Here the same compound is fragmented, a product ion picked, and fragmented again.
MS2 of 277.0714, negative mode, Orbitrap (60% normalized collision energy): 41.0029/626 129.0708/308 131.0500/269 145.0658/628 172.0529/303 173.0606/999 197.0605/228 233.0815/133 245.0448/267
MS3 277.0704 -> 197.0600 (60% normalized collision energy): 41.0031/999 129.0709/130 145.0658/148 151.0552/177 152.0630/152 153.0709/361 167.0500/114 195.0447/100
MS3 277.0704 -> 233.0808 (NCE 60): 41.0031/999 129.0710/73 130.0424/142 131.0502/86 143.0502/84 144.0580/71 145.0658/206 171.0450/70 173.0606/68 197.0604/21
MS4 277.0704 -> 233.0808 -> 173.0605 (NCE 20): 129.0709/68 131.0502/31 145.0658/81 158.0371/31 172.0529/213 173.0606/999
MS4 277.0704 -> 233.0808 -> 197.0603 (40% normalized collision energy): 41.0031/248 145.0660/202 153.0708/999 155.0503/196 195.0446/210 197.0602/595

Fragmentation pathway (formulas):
C14H13O6- -(CH4O4)-> C13H9O2-
C14H13O6- -(CO2)-> C13H13O4- -(C2H4O2)-> C11H9O2-
C14H13O6- -(CO2)-> C13H13O4- -(H4O2)-> C13H9O2-
Adduct: [M-H]-
Formula: C14H14O6
Class: Benzenoids > Benzene and substituted derivatives > Benzoic acids and derivatives
Np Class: Shikimates and Phenylpropanoids / Coumarins
Smiles: CC12CC(O)C(O)C=C1c1cc(O)cc(O)c1C(=O)O2
